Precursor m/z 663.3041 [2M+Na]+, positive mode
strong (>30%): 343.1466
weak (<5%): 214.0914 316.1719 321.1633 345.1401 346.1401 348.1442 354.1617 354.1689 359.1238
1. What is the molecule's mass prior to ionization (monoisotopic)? 320.1558
2. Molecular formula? C17H24N2O2S
3. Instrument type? Bruker timsTOF Pro 2
4. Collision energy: stepped 20/40/60 eV
5. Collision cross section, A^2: 254.0
